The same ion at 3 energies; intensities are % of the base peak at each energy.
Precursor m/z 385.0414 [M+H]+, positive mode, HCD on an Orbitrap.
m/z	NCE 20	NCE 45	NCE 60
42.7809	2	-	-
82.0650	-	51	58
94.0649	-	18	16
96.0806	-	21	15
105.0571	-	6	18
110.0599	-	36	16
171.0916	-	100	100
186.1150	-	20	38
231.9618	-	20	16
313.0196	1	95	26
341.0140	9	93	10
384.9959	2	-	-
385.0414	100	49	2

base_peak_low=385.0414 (C15H18IN2O2+); base_peak_high=171.0916 (C11H11N2+)
1. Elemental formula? C15H17IN2O2
2. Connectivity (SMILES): O=C1C(N2CCOCC2)=CCCN1c1ccc(I)cc1
